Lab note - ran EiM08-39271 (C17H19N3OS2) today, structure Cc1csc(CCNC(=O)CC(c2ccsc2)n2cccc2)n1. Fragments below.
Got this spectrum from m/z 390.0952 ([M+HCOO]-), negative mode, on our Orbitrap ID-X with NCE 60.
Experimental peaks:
TALL (over 30%): 44.9976
MEDIUM (5 to 30%): 108.0210, 123.0444
SHORT (up to 5%): 66.0342, 112.0222
